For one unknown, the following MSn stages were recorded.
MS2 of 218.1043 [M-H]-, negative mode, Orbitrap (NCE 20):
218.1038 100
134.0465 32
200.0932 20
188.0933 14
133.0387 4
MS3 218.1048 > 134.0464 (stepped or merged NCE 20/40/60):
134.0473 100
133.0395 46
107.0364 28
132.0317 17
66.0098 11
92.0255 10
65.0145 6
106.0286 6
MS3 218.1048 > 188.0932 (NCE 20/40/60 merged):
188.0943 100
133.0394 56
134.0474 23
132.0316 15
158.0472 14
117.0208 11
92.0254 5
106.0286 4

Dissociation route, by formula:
C10H12N5O- -(C5H8O)-> C5H4N5-
C10H12N5O- -(CH2O)-> C9H10N5-
What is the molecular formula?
C10H13N5O
Any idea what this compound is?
trans-Zeatin
Annotation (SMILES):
c12ncnc(NCC=C(C)CO)c1[nH]cn2
